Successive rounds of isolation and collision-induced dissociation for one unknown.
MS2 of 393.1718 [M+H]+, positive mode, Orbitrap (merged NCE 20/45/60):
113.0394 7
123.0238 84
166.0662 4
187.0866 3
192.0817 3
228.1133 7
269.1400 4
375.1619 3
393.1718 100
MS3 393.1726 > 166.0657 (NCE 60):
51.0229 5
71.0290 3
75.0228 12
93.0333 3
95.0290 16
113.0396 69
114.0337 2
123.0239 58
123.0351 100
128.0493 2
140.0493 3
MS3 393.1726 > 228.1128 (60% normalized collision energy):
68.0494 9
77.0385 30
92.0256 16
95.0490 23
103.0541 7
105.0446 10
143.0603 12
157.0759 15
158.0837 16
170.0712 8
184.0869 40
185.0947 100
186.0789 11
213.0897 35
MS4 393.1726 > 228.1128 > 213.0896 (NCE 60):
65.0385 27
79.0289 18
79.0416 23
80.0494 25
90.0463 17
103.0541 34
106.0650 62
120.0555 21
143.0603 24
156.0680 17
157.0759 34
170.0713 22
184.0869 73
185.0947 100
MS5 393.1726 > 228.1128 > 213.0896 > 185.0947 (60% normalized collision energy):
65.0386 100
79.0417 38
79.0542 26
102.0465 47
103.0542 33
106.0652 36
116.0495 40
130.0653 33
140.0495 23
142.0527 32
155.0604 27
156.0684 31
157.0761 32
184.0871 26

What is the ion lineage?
C22H22FN4O2+ -(C13H13N3O)-> C9H9FNO+
C22H22FN4O2+ -(C9H8FNO)-> C13H14N3O+ -(CH3)-> C12H11N3O+ -(CO)-> C11H11N3+
formula: C22H21FN4O2
smiles: C1CN(c2ccc(-c3ccc(OC)cc3)nn2)CCN1C(=O)c1cccc(F)c1
